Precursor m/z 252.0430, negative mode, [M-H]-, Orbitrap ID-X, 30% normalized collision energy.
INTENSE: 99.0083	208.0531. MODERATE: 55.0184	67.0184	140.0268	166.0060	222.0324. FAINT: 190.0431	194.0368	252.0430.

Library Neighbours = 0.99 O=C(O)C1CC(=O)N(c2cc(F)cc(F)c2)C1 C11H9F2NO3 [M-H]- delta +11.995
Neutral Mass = 253.0506
Candidate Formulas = C12H12ClNO3 (-1.2 ppm), C7H13Cl2N5O (+2.2 ppm), C7H9F2N3O5 (-3.0 ppm), C11H4FN7 (-3.7 ppm); 14 CHNOPSFCl formulas within 5 ppm
Formula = C12H12ClNO3
Neutral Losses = CH2O (formaldehyde) to 222.0324; CO2 (carbon dioxide) to 208.0531
Smiles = Cc1ccc(Cl)cc1N1CC(C(=O)O)CC1=O
Name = 1-(5-chloro-2-methylphenyl)-5-oxopyrrolidine-3-carboxylic acid
